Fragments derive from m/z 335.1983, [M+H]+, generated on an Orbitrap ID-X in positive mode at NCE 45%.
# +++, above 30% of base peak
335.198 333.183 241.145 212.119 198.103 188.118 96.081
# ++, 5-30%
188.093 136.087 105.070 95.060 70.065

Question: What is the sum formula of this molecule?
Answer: C19H22N6
Question: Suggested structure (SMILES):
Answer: Cc1ccnc(CN2CCC(c3nc(-c4ccccc4)n[nH]3)CC2)n1
